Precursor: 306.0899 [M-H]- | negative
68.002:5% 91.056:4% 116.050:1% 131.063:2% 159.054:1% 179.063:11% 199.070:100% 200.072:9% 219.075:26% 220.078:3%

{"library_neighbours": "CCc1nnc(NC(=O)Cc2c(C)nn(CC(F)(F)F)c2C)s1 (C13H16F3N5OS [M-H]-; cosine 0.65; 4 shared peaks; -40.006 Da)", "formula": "C12H16F3N3OS", "precursor_ion": "C12H15F3N3OS-", "smiles": "CCc1nnc(NC(=O)C2CCCC(C(F)(F)F)C2)s1", "instrument": "Bruker timsTOF Pro 2", "collision_energy": "60 eV", "ccs": "168.7"}
